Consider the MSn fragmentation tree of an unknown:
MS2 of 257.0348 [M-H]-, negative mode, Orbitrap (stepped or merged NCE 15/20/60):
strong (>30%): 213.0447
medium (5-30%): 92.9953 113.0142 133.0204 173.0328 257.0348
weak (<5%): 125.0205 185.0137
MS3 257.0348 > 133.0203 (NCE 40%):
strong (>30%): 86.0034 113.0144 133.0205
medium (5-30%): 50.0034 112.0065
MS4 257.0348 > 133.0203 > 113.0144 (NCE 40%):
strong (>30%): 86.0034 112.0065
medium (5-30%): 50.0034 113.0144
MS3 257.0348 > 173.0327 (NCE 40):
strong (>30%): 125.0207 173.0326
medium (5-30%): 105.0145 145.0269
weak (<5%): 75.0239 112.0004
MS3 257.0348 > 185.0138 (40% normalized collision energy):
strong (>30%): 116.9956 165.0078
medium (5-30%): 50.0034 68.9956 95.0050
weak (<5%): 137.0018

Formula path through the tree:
C8H6F5N2O2- -(CH4F4O2)-> C7H2FN2- -(FH)-> C7HN2-
C8H6F5N2O2- -(CH2F2O2)-> C7H4F3N2-
C8H6F5N2O2- -(C3H4O2)-> C5H2F5N2-
FORMULA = C8H7F5N2O2
SMILES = CCn1nc(C(F)(F)F)c(C(=O)O)c1C(F)F
